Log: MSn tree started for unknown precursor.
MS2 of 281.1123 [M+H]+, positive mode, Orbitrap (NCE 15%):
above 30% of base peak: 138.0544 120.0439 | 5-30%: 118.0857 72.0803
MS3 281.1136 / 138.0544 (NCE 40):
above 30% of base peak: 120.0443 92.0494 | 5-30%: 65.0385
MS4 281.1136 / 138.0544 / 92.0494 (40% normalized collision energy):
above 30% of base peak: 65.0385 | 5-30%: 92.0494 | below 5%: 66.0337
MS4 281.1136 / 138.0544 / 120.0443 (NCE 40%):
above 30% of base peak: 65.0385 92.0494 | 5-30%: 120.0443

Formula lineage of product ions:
C13H17N2O5+, minus C6H9NO3 gives C7H8NO2+, minus CH2O2 gives C6H6N+
C13H17N2O5+, minus C6H9NO3 gives C7H8NO2+, minus H2O gives C7H6NO+
{"formula": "C13H16N2O5", "class": "Carboxylic acids and derivatives / Amino acids, peptides, and analogues", "smiles": "CC(C)C(NC(=O)Nc1ccccc1C(=O)O)C(=O)O"}
